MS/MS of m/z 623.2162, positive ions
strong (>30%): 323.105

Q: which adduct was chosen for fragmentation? [2M+Na]+
Monoisotopic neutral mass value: 300.1144
Proposed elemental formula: C13H20N2O4S
Instrument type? Bruker timsTOF Pro 2
Collision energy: 40 eV
Collision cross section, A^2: 234.4
